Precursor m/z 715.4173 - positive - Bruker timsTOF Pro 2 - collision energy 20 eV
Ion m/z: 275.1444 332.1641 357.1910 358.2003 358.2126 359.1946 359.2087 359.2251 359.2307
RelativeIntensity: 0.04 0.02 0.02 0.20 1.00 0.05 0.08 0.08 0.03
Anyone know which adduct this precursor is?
[2M+H]+
Formula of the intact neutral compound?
C20H27N3O3
Fragment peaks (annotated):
358.2126 C20H28N3O3+
Best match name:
1-({4-[3-(morpholin-4-yl)pyrrolidine-1-carbonyl]phenyl}methyl)pyrrolidin-2-one
Proposed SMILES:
c1cc(CN2CCCC2=O)ccc1C(=O)N1CCC(N2CCOCC2)C1
